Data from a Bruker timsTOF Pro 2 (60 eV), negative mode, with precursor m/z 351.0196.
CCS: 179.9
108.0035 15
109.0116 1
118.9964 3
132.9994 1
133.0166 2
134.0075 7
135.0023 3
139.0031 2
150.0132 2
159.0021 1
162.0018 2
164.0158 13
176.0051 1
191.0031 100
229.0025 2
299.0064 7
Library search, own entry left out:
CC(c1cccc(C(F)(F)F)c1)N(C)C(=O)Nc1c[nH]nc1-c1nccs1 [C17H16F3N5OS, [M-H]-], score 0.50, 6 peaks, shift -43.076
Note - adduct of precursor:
[M-H]-
Candidate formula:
C14H10F2N4OS2
Formula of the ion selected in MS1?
C14H9F2N4OS2-
Which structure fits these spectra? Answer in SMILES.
O=C(Nc1nnc(-c2cccs2)[nH]1)c1ccc(SC(F)F)cc1
